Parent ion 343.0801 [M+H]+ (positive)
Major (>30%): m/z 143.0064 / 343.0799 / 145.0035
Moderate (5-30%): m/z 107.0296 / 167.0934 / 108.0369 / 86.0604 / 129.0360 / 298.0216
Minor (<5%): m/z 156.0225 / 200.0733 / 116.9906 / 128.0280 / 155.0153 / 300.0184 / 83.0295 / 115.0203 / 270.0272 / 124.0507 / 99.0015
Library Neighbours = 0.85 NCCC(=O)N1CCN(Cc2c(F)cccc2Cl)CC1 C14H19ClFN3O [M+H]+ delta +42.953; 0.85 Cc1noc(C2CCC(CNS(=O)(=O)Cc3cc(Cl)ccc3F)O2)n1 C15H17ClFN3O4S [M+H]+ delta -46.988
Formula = C14H16ClFN4OS
Precursor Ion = C14H17ClFN4OS+
Fragments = 167.0934 C7H11N4O+, 143.0064 C7H5ClF+, 108.0369 C7H5F+, 107.0296 C7H4F+, 86.0604 C4H8NO+
Smiles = C(=O)(Cn1c(C)nnc1SCc1cc(Cl)ccc1F)N(C)C
Instrument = Bruker timsTOF Pro 2
Collision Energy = stepped 20/40/60 eV
Ccs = 173.4
